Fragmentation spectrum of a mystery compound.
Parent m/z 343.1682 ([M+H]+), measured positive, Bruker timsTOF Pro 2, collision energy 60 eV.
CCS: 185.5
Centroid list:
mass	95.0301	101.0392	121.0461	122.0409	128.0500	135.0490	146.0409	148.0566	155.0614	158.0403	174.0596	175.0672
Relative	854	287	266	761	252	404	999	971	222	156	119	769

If [M+H]+ is correct, the neutral compound is 343.1682 - 1.0073 = 342.1609 Da.
For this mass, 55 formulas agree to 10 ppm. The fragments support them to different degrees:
C16H26N2O4S -1.2 ppm, 74%
C17H19FN6O +1.4 ppm, 100%
C14H20F2N6O2 -1.9 ppm, 94%
C9H26N8O2S2 -3.2 ppm, 74%
C15H24FN4O2P -3.4 ppm, 94%
Formula C17H19FN6O matches the most product ion signal (+1.4 ppm, 11 rings plus double bonds).
MS2 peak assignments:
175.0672 C10H8FN2+, loss of C7H12N4O
174.0596 C10H7FN2+, loss of C7H13N4O
158.0403 C10H5FN+, loss of C7H15N5O
146.0409 C9H5FN+, loss of C8H15N5O
128.0500 C9H6N+, loss of C8H14FN5O
95.0301 C6H4F+, loss of C11H16N6O
Here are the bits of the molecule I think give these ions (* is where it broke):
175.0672 *Cc1cnn(-c2ccc(F)cc2)c1
174.0596 *Cc1cnn(-c2ccc(F)cc2)c1
95.0301 *c1ccc(F)cc1
These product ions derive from n1(-c2ccc(F)cc2)cc(CN2CC(OC)C(c3c[nH]nn3)C2)cn1, molecular formula C17H19FN6O.
